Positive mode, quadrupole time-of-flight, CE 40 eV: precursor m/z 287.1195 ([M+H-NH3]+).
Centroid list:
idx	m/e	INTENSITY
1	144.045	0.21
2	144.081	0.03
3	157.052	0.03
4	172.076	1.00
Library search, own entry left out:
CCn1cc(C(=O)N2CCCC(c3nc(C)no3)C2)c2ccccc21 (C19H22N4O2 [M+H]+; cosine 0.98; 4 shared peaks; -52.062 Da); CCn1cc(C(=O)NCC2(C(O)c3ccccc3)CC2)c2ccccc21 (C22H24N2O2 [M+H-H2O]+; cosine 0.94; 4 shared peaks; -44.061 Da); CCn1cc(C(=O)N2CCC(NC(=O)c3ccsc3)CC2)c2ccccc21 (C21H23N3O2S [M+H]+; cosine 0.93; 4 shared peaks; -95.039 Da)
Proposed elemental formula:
C16H18FN3O2
Fragment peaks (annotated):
172.076 C11H10NO+, 144.045 C6H7FNO2+
Which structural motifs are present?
amide; benzene ring; indole; pyrrolidine
What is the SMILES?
CCn1cc(C(=O)N2CC(F)CC2C(N)=O)c2ccccc21
